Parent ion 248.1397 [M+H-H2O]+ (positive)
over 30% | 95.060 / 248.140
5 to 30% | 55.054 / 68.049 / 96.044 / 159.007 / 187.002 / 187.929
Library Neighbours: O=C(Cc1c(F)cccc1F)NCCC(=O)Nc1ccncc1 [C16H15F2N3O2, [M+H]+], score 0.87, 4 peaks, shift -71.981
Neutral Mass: 265.1426
Formula: C13H19N3O3
Groups: amide, pyridine
Smiles: O=C(CCCCCCC(=O)Nc1cccnc1)NO
Name: pyroxamide
Instrument: Orbitrap ID-X
Collision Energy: stepped or merged NCE 20/45/60
